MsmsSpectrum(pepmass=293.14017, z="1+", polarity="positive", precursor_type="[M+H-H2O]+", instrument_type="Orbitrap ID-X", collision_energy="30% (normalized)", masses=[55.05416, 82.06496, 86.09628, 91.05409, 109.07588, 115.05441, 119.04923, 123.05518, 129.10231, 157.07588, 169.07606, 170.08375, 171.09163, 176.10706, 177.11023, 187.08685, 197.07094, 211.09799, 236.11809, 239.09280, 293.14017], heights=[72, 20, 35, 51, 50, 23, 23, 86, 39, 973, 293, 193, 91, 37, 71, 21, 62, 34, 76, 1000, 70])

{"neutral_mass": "310.1430", "precursor_ion": "C17H17N4O+", "fragments": "239.09280 C13H11N4O+, 171.09163 C11H11N2+, 170.08375 C11H10N2+, 169.07606 C11H9N2+, 157.07588 C10H9N2+", "diagnostic_ions": "91.05409 = benzyl/tropylium", "formula": "C17H18N4O2", "rdbe": "11", "groups": "alcohol; benzene ring; pyrazole", "smiles": "OC(c1ccccc1)c1cnn(Cc2nc(CC3CC3)no2)c1"}
